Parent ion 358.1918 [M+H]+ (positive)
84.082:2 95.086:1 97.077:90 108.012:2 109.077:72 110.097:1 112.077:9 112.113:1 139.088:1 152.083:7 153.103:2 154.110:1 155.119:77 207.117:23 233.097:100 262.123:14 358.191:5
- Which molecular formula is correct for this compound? C15H27N5O3S
- Report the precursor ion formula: C15H28N5O3S+
- Assign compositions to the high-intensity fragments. 233.097 C9H17N2O3S+; 155.119 C8H15N2O+; 97.077 C5H9N2+
- Rings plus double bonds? 5
- Connectivity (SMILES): Cc1c(CNC(=O)N2CCCCC2CCNS(C)(=O)=O)cnn1C
- Instrument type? Bruker timsTOF Pro 2
- Energy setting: stepped 20/40/60 eV
